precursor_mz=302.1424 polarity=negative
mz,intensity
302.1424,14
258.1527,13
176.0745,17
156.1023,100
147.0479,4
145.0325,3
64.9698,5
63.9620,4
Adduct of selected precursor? [M-H]-
Formula: C14H25NO4S
Molecular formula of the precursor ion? C14H24NO4S-
Losses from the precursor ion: CO2 (carbon dioxide) to 258.1527
Proposed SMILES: C1(CCS(=O)(=O)N2CCCC(CCC(=O)O)C2)CCC1
Instrument: Orbitrap ID-X
Which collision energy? 30% (normalized)
